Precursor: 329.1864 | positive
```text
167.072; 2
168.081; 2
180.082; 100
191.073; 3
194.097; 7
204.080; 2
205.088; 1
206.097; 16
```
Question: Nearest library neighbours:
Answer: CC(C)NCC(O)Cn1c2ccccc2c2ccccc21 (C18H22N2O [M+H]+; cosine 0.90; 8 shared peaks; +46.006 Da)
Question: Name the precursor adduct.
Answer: [M+H]+
Question: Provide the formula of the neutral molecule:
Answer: C19H24N2O3
Question: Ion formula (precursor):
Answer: C19H25N2O3+
Question: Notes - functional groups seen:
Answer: alcohol, secondary amine, benzene ring, indole
Question: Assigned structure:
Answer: CC(O)(CO)CNCC(O)Cn1c2ccccc2c2ccccc21
Question: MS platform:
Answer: Bruker timsTOF Pro 2
Question: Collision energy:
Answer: 40 eV
Question: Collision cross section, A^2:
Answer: 171.5
